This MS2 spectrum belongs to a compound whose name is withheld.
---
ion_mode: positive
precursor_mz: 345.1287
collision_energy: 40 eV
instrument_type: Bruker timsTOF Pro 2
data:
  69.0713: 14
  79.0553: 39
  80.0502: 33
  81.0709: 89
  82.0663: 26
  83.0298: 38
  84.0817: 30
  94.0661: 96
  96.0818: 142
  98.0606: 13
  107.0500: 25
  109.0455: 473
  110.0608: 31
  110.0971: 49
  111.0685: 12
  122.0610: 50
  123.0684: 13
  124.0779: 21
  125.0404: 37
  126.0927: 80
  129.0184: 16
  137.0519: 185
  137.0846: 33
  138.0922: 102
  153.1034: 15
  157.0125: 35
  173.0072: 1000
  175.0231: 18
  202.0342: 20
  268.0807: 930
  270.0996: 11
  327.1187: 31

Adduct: [M+H]+
Formula: C15H21FN2O4S
Smiles: O=C(CC1(O)CCCN(S(=O)(=O)c2c(C)cccc2F)C1)NC
